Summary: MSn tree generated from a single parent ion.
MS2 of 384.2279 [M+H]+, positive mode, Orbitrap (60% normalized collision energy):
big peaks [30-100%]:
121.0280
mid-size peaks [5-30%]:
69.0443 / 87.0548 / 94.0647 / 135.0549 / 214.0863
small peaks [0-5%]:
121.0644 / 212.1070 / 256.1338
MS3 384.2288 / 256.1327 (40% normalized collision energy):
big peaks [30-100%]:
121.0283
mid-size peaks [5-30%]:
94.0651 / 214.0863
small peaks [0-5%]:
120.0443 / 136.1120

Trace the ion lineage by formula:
C22H30N3O3+, minus C6H12N2O gives C16H18NO2+
{"formula": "C22H29N3O3", "smiles": "CC(Oc1ccc(C(=O)Nc2c(C(C)C)cccc2C(C)C)cc1)C(=O)NN"}
